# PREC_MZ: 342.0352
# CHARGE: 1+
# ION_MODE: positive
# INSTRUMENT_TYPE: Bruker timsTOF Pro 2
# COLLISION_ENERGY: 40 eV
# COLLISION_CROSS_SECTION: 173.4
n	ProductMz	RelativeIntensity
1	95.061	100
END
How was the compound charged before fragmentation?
[M+H]+
Mass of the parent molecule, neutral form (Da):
341.0276
Which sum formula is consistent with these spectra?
C15H12BrN5
Assign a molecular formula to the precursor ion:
C15H13BrN5+
How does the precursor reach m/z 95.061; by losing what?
C10H6BrN3
Count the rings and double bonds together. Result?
12
Elucidated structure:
Cn1cc(CNc2c(C#N)cnc3c(Br)cccc23)cn1
